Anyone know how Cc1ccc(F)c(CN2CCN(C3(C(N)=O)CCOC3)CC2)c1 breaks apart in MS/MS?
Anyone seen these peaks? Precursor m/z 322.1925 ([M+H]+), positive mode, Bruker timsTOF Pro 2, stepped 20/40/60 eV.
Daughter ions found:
77.0396 4
84.0688 2
103.0549 6
112.0763 5
123.0611 53
153.1032 3
154.1107 20
166.1034 2
277.1720 46
322.1935 100
